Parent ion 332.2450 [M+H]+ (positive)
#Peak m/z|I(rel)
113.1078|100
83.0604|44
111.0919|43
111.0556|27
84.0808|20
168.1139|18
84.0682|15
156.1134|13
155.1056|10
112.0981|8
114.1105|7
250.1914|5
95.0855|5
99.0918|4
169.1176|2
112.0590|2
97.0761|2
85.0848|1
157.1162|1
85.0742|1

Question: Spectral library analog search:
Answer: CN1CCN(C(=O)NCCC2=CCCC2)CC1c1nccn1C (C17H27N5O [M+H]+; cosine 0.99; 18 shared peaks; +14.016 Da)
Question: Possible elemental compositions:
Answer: C18H29N5O (+1.5 ppm), C17H34ClN3O (-4.0 ppm), C15H33N5OS (-8.6 ppm); 9 CHNOPSFCl formulas within 10 ppm
Question: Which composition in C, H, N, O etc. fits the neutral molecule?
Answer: C18H29N5O
Question: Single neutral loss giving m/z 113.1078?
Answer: C12H17N3O
Question: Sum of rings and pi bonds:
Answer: 7
Question: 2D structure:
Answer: CCN1CCN(C(=O)NCCC2=CCCC2)CC1c1nccn1C
Question: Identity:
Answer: N-[2-(cyclopent-1-en-1-yl)ethyl]-4-ethyl-3-(1-methyl-1H-imidazol-2-yl)piperazine-1-carboxamide
Question: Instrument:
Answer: Bruker timsTOF Pro 2
Question: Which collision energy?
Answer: 40 eV
Question: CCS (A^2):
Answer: 181.2
